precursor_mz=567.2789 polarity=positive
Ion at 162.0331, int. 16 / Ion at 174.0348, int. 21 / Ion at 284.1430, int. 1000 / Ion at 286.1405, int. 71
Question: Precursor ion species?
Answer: [2M+H]+
Question: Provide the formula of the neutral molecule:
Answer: C13H21N3O2S
Question: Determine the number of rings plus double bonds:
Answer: 5
Question: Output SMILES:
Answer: Cn1cnc(S(=O)(=O)N2CCC3(CCCCC3)C2)c1
Question: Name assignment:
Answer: 2-[(1-methyl-1H-imidazol-4-yl)sulfonyl]-2-azaspiro[4.5]decane
Question: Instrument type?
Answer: Bruker timsTOF Pro 2
Question: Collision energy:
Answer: 40 eV
Question: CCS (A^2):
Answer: 235.4
